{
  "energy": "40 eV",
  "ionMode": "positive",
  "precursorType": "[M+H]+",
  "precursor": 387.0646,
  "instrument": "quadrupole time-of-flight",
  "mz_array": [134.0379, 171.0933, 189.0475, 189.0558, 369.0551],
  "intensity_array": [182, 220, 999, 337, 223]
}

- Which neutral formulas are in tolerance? C18H12ClFN4O3 (-2.3 ppm), C14H21F2O4PS2 (-3.6 ppm), C8H15ClF4N6O3S (+5.8 ppm), C20H16FO3PS (+8.1 ppm), C11H6F4N10O2 (-9.9 ppm); 219 CHNOPSFCl formulas within 10 ppm
- So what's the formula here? C18H12ClFN4O3
- Any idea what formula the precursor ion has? C18H13ClFN4O3+
- Fragment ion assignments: 369.0551 C18H11ClFN4O2+
- Compound: N-(6-chloro-3-oxo-3,4-dihydro-2H-1,4-benzoxazin-7-yl)-1-(2-fluorophenyl)-1H-pyrazole-3-carboxamide
- Structure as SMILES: O=C1COc2cc(NC(=O)c3ccn(-c4ccccc4F)n3)c(Cl)cc2N1
